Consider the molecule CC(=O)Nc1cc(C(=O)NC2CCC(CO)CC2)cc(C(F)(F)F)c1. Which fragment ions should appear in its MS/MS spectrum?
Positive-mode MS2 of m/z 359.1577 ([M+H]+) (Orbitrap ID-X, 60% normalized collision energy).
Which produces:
mz,intensity
43.018,18
55.054,19
67.054,78
93.069,16
95.085,82
160.036,21
162.052,29
174.052,10
178.047,47
188.031,20
189.016,6
192.045,9
202.047,29
220.058,23
230.042,100
251.093,6
